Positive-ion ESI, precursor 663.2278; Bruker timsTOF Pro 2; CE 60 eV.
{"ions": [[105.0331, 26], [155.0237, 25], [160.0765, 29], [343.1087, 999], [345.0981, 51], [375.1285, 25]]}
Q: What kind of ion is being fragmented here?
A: [2M+Na]+
Q: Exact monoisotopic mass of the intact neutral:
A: 320.1195
Q: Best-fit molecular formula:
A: C16H20N2O3S
Q: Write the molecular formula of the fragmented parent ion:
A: C32H40N4NaO6S2+
Q: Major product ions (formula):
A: 343.1087 C16H20N2NaO3S+
Q: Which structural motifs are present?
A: amide; benzene ring; morpholine; thiazole
Q: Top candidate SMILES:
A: CC1CN(C(=O)COCc2nc3ccccc3s2)CC(C)O1
